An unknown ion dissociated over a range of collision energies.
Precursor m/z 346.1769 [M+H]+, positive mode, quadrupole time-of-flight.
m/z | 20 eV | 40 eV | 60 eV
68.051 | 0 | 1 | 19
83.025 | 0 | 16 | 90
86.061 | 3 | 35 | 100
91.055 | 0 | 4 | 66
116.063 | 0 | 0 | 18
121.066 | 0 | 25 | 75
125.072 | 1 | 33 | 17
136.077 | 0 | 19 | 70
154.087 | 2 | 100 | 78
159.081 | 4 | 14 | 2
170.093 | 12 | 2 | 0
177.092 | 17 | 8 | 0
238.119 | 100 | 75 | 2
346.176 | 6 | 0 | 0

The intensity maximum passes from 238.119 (C11H16N3O3+) at low energy to 86.061 (C4H8NO+) at high energy.
{"fragments": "238.119 C11H16N3O3+, 177.092 C11H13O2+, 170.093 C7H12N3O2+, 159.081 C11H11O+, 154.087 C8H12NO2+, 136.077 C8H10NO+, 125.072 C6H9N2O+, 121.066 C8H9O+", "formula": "C18H23N3O4", "smiles": "Cc1cccc(OCCCC(=O)N2CC(O)CC2c2nc(C)no2)c1", "name": "1-[(2R,4R)-4-hydroxy-2-(3-methyl-1,2,4-oxadiazol-5-yl)pyrrolidin-1-yl]-4-(3-methylphenoxy)butan-1-one"}
